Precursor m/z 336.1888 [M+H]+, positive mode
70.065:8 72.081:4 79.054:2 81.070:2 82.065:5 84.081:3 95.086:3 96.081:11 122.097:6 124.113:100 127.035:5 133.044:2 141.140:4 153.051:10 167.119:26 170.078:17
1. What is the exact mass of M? 335.1809
2. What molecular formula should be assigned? C18H23F2N3O
3. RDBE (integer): 8
4. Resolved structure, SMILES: O=C(NC1CCN(C2CC2)CC1)NC1CC1c1c(F)cccc1F
5. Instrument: Bruker timsTOF Pro 2
6. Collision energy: 40 eV
7. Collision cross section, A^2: 178.4
